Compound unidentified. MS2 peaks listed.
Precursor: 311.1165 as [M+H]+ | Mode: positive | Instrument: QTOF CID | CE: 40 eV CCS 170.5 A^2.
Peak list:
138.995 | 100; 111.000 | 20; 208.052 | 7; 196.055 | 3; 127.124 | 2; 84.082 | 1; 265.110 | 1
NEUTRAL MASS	310.1084
PRECURSOR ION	C15H20ClN2O3+
FRAGMENTS	208.052 C11H11ClNO+, 138.995 C7H4ClO+, 111.000 C6H4Cl+
FORMULA	C15H19ClN2O3
RDBE	7
GROUPS	carboxylic acid, amide, tertiary amine, benzene ring, aryl chloride
SMILES	CC(C(=O)O)N1CCCN(C(=O)c2ccc(Cl)cc2)CC1
